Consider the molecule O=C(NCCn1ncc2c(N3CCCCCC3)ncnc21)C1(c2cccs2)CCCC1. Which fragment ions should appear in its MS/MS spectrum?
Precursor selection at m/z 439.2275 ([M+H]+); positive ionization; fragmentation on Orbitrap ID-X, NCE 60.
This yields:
# big peaks
218.1400
# mid-size peaks
67.0541, 72.0442, 97.0105, 148.0616, 151.0574, 222.0947
# small peaks
55.0541, 136.0616, 287.1617
